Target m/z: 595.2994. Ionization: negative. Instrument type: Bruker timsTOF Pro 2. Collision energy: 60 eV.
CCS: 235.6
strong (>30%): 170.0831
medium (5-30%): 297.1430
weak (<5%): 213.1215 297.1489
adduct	[2M-H]-
formula	C14H22N2O5
fragments	170.0831 C8H12NO3-
groups	carboxylic acid; amide; lactam; morpholine
smiles	O=C(O)CC1CN(C(=O)CN2CCCCCC2=O)CCO1
